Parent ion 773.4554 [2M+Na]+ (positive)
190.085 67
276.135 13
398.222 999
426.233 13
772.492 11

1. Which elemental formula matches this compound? C21H30FN3O2
2. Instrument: Bruker timsTOF Pro 2
3. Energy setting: 60 eV
4. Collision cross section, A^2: 264.3
